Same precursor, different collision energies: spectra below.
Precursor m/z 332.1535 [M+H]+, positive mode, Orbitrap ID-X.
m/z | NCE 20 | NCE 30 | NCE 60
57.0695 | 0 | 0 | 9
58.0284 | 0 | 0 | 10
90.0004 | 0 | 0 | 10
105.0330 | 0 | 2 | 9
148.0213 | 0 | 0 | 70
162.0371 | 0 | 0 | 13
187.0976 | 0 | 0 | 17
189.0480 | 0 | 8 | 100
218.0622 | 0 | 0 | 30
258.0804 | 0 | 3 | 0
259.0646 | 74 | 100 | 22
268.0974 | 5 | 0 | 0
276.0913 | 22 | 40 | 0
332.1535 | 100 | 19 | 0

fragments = 276.0913 C12H14N5OS+; 259.0646 C12H11N4OS+; 187.0976 C10H11N4+; 90.0004 C2H4NOS+
formula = C16H21N5OS
smiles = N1(c2ccccc2)CCn2c(SCC(=O)NC(C)(C)C)nnc21
